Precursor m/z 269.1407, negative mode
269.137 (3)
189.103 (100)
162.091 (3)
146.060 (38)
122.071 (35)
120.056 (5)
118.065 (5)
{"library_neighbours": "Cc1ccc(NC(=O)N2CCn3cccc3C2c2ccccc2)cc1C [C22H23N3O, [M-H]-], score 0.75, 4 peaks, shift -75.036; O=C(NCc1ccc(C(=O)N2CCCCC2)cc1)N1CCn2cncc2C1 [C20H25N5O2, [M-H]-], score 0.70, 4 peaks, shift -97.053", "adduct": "[M-H]-", "formula": "C15H18N4O", "smiles": "O=C(NC(C)c1ccccc1)N1CCn2cncc2C1", "instrument": "Bruker timsTOF Pro 2", "collision_energy": "20 eV", "ccs": "168.1"}
